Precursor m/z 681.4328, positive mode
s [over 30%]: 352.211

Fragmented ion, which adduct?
[2M+Na]+
Q: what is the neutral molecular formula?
C18H27N5O
MS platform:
Bruker timsTOF Pro 2
Collision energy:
40 eV
Collision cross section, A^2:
265.7
